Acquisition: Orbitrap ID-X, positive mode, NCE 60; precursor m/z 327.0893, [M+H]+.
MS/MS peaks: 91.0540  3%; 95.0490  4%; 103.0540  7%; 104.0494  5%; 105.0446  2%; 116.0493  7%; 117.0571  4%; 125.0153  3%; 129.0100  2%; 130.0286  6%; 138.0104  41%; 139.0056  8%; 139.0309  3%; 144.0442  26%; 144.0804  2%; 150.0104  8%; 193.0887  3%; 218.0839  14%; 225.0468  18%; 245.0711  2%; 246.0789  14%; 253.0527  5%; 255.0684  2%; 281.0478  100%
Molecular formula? C18H15ClN2O2
Annotated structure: CCOC(=O)c1cn(-c2ccc(Cl)cc2)nc1-c1ccccc1
